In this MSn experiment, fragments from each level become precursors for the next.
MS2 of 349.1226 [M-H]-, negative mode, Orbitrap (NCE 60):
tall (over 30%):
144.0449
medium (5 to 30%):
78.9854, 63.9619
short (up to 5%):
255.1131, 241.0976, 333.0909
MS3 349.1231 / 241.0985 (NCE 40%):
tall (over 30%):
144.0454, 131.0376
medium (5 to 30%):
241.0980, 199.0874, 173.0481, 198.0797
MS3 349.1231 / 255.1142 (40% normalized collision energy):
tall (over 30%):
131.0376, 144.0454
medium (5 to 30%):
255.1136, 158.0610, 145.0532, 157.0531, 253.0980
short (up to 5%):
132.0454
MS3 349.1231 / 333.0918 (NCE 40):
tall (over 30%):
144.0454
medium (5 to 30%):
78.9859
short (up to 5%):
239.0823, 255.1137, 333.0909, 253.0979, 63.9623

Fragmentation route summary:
C17H21N2O4S-, minus C3H8O2S gives C14H13N2O2-
C17H21N2O4S-, minus C2H6O2S gives C15H15N2O2-
C17H21N2O4S-, minus CH4 gives C16H17N2O4S-
FORMULA: C17H22N2O4S
SMILES: COc1ccc2[nH]cc(CC(=O)N3CCC(CS(C)(=O)=O)C3)c2c1
